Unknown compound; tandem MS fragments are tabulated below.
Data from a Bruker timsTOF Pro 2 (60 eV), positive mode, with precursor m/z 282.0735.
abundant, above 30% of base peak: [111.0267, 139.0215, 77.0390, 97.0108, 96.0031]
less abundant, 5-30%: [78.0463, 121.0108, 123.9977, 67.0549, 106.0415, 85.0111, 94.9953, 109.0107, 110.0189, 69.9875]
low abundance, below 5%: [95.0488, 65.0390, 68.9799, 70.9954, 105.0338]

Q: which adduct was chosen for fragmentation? [M+H]+. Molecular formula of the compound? C12H15N3OS2. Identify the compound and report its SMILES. CCc1ccsc1C(=O)Nc1nnc(C(C)C)s1.
